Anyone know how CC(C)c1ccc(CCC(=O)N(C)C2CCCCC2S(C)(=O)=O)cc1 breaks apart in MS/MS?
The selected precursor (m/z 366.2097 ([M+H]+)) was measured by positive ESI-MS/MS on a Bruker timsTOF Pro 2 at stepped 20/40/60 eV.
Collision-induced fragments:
[
81.0703 (int. 50) C6H9+
91.0549 (int. 22) C7H7+
105.0708 (int. 70) C8H9+
112.1131 (int. 164) C7H14N+
133.0659 (int. 279) C9H9O+
133.1024 (int. 37) C10H13+
192.1062 (int. 1000) C8H18NO2S+
194.1027 (int. 56)
366.2100 (int. 31) C20H32NO3S+
]
Collision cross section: 187.0
